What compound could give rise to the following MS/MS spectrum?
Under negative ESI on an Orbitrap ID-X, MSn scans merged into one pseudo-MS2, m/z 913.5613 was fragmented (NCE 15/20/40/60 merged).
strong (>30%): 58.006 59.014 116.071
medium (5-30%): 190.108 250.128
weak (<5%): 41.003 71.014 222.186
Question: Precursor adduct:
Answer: [M+HCOO]-
Question: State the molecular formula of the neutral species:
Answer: C46H80N2O13
Question: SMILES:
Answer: CCC1OC(=O)CC(O)C(C)C(OC2OC(C)C(O)C(N(C)C)C2O)C(CCN2CC(C)CC(C)C2)CC(C)C(=O)C=CC(C)=CC1COC1OC(C)C(O)C(OC)C1OC
Question: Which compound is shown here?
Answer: Tilmicosin
